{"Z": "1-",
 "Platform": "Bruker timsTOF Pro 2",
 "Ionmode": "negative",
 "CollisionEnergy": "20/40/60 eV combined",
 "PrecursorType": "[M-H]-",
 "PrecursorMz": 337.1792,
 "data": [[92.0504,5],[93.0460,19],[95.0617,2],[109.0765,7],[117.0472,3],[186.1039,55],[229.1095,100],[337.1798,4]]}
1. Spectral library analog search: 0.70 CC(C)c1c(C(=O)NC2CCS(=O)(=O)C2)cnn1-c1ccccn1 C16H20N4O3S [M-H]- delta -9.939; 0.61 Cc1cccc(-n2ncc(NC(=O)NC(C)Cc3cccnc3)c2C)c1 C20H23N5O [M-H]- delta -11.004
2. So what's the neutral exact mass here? 338.1855
3. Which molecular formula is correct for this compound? C18H22N6O
4. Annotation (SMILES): Cc1nc(CNC(=O)c2cnn(-c3ccccn3)c2C(C)C)[nH]c1C
